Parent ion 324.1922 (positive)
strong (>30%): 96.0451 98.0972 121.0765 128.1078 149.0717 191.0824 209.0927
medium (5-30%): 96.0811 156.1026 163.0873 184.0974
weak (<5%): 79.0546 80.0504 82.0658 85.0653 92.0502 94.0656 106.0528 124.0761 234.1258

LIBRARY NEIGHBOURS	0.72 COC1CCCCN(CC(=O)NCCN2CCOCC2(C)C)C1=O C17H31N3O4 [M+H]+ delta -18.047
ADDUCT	[M+H]+
FORMULA	C16H25N3O4
FRAGMENTS	191.0824 C10H11N2O2+, 128.1078 C7H14NO+, 98.0972 C6H12N+
RDBE	6
SMILES	C1CCCN(CC(=O)NCc2c(CC)noc2C)C(=O)C1OC
NAME	N-[(3-ethyl-5-methyl-1,2-oxazol-4-yl)methyl]-2-(3-methoxy-2-oxoazepan-1-yl)acetamide
INSTRUMENT	Bruker timsTOF Pro 2
COLLISION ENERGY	40 eV
CCS	177.7
